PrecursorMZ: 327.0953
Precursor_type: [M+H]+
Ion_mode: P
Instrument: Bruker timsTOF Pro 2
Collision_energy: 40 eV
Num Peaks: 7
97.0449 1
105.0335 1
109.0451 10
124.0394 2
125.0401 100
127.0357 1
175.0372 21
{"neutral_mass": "326.0878", "candidate_formulas": "C15H13F3N2O3 (+0.6 ppm), C13H24ClO3PS (+2.4 ppm), C8H18F4N4OS2 (+6.8 ppm), C17H14N2O5 (-6.9 ppm); 82 CHNOPSFCl formulas within 10 ppm", "formula": "C15H13F3N2O3", "fragments": "175.0372 C8H6F3O+; 125.0401 C7H6FO+; 109.0451 C7H6F+", "diagnostic_ions": "109.0451 = fluorobenzyl", "smiles": "C1Cc2ncn(Cc3cccc(F)c3OC(F)F)c(=O)c2CO1", "name": "3-{[2-(difluoromethoxy)-3-fluorophenyl]methyl}-3H,4H,5H,7H,8H-pyrano[4,3-d]pyrimidin-4-one"}
